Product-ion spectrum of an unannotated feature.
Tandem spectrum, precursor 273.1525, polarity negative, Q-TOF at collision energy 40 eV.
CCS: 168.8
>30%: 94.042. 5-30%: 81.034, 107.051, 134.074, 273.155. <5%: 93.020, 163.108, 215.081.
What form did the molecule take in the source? [M-H]-. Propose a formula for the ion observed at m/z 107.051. C5H5N3-. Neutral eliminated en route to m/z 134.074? C8H10FN. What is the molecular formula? C15H19FN4. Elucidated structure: Cc1cc(CN2CCCCC2c2nnc[nH]2)ccc1F.
